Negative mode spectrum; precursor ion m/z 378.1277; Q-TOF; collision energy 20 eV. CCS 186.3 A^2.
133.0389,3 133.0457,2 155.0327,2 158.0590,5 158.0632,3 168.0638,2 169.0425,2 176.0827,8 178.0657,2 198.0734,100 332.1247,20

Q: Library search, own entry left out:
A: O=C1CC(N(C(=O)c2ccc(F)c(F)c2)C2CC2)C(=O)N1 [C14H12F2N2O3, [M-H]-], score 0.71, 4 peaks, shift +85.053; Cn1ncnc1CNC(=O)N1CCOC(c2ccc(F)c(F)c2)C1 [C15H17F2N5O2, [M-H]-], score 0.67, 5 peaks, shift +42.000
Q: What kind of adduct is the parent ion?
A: [M+HCOO]-
Q: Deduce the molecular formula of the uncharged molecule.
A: C17H17F2N3O2
Q: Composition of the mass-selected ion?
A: C18H18F2N3O4-
Q: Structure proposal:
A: O=C(NCc1cccnc1)N1CCOC(c2ccc(F)c(F)c2)C1
